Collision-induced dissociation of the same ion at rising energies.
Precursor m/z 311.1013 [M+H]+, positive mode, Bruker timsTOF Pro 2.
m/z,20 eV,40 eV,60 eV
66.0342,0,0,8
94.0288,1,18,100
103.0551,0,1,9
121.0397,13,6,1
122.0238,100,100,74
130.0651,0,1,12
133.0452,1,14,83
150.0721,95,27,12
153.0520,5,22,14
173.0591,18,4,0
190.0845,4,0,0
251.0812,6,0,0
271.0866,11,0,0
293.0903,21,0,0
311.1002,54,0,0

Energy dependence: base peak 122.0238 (C6H4NO2+) at low CE -> 94.0288 (C5H4NO+) at high CE.
1. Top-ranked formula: C15H13F3N2O2
2. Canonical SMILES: c1ccc(CCNC(=O)c2cccnc2O)c(C(F)(F)F)c1
